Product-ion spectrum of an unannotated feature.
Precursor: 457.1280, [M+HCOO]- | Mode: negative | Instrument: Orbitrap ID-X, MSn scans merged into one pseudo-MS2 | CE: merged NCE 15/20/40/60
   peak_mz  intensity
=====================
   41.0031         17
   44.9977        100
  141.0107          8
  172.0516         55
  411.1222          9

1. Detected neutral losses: CH2O2 (formic acid from the adduct) to 411.1222
2. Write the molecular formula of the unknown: C21H21ClN4O3
3. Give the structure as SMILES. Cc1cc(OCC(=O)NCCCn2nc(-c3ccncc3)ccc2=O)ccc1Cl
